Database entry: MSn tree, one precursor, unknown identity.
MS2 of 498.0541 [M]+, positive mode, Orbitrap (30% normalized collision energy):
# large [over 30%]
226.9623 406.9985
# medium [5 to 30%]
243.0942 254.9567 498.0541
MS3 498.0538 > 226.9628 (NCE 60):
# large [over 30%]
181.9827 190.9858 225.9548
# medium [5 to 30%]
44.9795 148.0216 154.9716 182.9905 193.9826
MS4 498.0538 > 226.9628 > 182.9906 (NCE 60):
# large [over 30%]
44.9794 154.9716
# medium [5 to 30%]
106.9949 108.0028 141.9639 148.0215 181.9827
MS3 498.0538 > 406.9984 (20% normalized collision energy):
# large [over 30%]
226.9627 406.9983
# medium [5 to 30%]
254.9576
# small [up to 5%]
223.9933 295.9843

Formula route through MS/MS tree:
C24H21ClN3OS3+ -(C7H7)-> C17H14ClN3OS3+
1. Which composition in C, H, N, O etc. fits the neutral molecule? C24H21ClN3OS3+
2. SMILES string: CCn1c(=Cc2scc[n+]2Cc2ccccc2)sc(=C2Sc3cc(Cl)ccc3N2C)c1=O
